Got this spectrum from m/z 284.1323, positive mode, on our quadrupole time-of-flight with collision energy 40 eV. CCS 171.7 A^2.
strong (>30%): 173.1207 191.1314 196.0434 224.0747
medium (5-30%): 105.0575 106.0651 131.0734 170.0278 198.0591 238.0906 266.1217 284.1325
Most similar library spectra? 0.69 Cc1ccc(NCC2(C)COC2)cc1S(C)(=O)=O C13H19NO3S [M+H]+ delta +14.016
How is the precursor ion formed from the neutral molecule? [M+H]+
Q: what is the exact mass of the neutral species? 283.1242
Top-ranked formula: C14H21NO3S
Functional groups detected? sulfone, alcohol, aniline nitrogen, benzene ring, piperidine
Enter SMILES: CCS(=O)(=O)c1ccc(N2CCC(C)C(O)C2)cc1
